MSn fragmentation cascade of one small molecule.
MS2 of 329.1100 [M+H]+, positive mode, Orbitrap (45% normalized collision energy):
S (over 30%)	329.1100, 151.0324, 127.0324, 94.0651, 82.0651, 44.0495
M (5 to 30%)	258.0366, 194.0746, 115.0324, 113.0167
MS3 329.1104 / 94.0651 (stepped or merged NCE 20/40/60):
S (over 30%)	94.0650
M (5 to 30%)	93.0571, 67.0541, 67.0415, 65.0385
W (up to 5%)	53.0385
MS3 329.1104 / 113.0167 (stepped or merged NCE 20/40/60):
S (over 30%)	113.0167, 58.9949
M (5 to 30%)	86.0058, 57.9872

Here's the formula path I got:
C13H21N4O2S2+, minus C7H13N3O2S2 gives C6H8N+
C13H21N4O2S2+, minus C9H16N2O2S gives C4H5N2S+
Elemental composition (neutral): C13H20N4O2S2. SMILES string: O=S(=O)(N1CCCC1)N1CC2CN(c3nccs3)CC2C1.
